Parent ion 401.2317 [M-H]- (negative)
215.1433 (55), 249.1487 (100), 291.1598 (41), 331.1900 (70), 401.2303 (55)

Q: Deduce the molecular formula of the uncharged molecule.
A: C24H34O5
Q: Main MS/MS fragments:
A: 331.1900 C20H27O4-, 291.1598 C17H23O4-, 249.1487 C15H21O3-, 215.1433 C15H19O-
Q: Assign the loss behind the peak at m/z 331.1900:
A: C4H6O
Q: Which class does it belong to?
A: Lipids and lipid-like molecules > Steroids and steroid derivatives > Bile acids, alcohols and derivatives
Q: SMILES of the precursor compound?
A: CC(CCC(=O)O)C1CCC2C3C(=O)CC4CC(=O)CCC4(C)C3CC(=O)C12C
Q: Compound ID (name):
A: dehydrocholic acid
Q: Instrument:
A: Orbitrap ID-X
Q: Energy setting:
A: NCE 45
